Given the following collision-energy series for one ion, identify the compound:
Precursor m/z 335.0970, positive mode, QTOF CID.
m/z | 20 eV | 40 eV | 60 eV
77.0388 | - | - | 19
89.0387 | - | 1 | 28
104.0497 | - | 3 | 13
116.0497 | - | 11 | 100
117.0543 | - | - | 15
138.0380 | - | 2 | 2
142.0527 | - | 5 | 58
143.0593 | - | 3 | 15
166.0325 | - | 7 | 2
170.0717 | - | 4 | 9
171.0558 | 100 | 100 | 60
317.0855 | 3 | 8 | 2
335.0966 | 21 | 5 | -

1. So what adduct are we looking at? [M+H]+
2. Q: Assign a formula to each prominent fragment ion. 171.0558 C10H7N2O+, 142.0527 C9H6N2+, 77.0388 C6H5+
3. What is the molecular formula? C18H14N4OS
4. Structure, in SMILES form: N#Cc1c(NC(=O)c2ccn(-c3ccccc3)n2)sc2c1CCC2
5. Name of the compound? N-{3-cyano-4H,5H,6H-cyclopenta[b]thiophen-2-yl}-1-phenyl-1H-pyrazole-3-carboxamide
